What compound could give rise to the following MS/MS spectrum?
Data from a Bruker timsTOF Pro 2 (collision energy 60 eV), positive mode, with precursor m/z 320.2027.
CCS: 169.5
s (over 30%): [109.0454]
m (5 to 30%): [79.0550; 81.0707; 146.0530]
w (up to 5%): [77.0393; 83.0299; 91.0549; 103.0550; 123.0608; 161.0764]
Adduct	[M+H]+
Neutral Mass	319.1948
Precursor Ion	C19H27FNO2+
Fragments	146.0530 C10H7F+, 109.0454 C7H6F+, 81.0707 C6H9+
Diagnostic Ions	109.0454 = fluorobenzyl
Formula	C19H26FNO2
Rdbe	7
Groups	amide, benzene ring, aryl fluoride
Smiles	C=CCC1(NC(=O)CC(C)Cc2cccc(F)c2)CCOCC1
